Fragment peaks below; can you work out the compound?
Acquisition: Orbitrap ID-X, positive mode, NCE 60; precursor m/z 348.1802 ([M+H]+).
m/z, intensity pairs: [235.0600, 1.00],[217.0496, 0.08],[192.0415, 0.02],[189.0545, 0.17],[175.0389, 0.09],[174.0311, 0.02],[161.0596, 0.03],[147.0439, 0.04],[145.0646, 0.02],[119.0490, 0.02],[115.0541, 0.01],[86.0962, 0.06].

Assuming [M+H]+, what neutral mass results? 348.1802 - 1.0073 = 347.1729 Da.
Note: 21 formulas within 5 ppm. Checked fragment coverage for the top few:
C9H23F2N7O5 +0.1 ppm, 82%
C17H27F2NO2S -0.4 ppm, 93%
C19H25NO5 -1.0 ppm, 100%
C10H27FN5O5P -1.3 ppm, 90%
Highest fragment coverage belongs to C19H25NO5, which deviates by -1.0 ppm and has RDBE 8.
Interpreting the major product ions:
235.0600 C12H11O5+, loss of C7H15N
217.0496 C12H9O4+, loss of C7H17NO
189.0545 C11H9O3+, loss of C8H17NO2
175.0389 C10H7O3+, loss of C9H19NO2
147.0439 C9H7O2+, loss of C10H19NO3
86.0962 C5H12N+, loss of C14H14O5
Rough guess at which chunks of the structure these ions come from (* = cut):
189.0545 *Cc1cc(OC)c(O)c2c(*)c(C)oc12
175.0389 *c1cc(OC)c(O)c2c(*)c(C)oc12
86.0962 *N1CCCCC1
It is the C19H25NO5 compound drawn as CCOC(=O)c1c(C)oc2c(CN3CCCCC3)cc(OC)c(O)c12.
